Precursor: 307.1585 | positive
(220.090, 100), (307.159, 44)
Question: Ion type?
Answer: [M+H]+
Question: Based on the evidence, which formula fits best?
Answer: C15H22N4OS
Question: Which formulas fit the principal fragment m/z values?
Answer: 220.090 C11H14N3S+
Question: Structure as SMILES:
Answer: C1CN(CCCNc2ncnc3sc(C)c(C)c23)CCO1
Question: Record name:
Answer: N-(5,6-dimethylthieno[2,3-d]pyrimidin-4-yl)-N-[3-(4-morpholinyl)propyl]amine
Question: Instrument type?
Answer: Orbitrap ID-X
Question: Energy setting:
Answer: NCE 20%
